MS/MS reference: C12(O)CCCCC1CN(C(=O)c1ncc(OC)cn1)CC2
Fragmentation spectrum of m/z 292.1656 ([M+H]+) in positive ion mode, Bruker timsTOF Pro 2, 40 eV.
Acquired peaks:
m/z & int & Ion \\
79.054 & 48 & C6H7+ \\
82.029 & 40 & C4H4NO+ \\
93.070 & 96 & C7H9+ \\
108.081 & 31 & C7H10N+ \\
109.040 & 999 & C5H5N2O+ \\
121.102 & 61 & C9H13+ \\
127.051 & 45 &  \\
136.112 & 54 & C9H14N+ \\
137.035 & 802 & C6H5N2O2+ \\
137.120 & 55 & C9H15N+ \\
154.062 & 109 & C6H8N3O2+ \\
166.062 & 76 & C7H8N3O2+ \\
